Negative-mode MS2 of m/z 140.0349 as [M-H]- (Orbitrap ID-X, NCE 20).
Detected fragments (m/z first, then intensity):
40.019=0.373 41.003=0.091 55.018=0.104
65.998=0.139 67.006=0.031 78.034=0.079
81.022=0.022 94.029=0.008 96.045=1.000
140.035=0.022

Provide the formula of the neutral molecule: C6H7NO3
Write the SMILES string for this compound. CCc1oncc1C(=O)O
